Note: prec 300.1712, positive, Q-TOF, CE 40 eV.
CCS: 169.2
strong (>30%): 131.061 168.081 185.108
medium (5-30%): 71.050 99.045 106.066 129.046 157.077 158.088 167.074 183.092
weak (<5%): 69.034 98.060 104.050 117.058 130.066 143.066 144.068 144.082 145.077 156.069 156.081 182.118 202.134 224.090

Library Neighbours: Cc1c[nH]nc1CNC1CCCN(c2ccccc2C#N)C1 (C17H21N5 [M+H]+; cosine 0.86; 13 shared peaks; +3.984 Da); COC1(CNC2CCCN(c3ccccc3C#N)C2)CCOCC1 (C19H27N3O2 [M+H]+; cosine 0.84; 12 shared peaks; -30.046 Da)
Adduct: [M+H]+
Candidate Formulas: C9H23ClFN7O (+0.9 ppm), C12H24F3N3S (-1.3 ppm), C17H21N3O2 (+1.8 ppm), C14H22FN3O3 (-2.0 ppm), C9H25N5O4S (+4.0 ppm); 23 CHNOPSFCl formulas within 10 ppm
Formula: C17H21N3O2
Name: N-[1-(2-cyanophenyl)piperidin-4-yl]oxolane-3-carboxamide
Smiles: C1CC(NC(=O)C2CCOC2)CCN1c1ccccc1C#N
